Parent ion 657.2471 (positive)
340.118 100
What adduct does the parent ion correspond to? [2M+Na]+
State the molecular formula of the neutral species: C15H16FN5O2
Assign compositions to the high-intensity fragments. 340.118 C15H16FN5NaO2+
Which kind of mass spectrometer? Bruker timsTOF Pro 2
Energy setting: 20 eV
CCS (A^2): 232.8
